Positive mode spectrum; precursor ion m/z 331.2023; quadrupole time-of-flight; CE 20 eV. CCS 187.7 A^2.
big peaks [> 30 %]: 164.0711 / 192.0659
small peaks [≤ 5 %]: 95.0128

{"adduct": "[M+H]+", "formula": "C19H26N2O3", "smiles": "O=C(NC1CC1C1CCCCC1)C1CCCN1C(=O)c1ccco1", "name": "N-(2-cyclohexylcyclopropyl)-1-(furan-2-carbonyl)pyrrolidine-2-carboxamide"}
